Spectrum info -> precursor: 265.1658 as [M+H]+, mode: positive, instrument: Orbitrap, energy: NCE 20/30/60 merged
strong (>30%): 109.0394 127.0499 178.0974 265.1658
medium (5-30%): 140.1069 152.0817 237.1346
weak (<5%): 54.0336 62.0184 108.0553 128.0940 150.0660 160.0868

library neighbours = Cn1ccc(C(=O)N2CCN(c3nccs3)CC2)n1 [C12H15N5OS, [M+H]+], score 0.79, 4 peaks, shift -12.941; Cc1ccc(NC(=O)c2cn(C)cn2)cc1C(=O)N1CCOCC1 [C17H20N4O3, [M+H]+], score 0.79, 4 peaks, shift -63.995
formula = C13H20N4O2
fragments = 237.1346 C11H17N4O2+, 178.0974 C9H12N3O+, 152.0817 C7H10N3O+, 140.1069 C8H14NO+, 109.0394 C5H5N2O+
groups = amide; tertiary amine; morpholine; pyrrolidine; pyrazole
smiles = Cn1ccc(C(=O)N2CCC(N3CCOCC3)C2)n1
